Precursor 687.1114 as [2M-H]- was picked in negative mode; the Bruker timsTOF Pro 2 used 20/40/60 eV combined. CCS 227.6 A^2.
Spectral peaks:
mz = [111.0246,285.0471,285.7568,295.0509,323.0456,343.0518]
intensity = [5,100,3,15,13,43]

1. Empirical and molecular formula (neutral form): C12H13FN4O5S
2. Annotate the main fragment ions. 343.0518 C12H12FN4O5S-; 323.0456 C12H11N4O5S-
3. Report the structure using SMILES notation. Cn1ncnc1CNS(=O)(=O)c1ccc(OCC(=O)O)c(F)c1
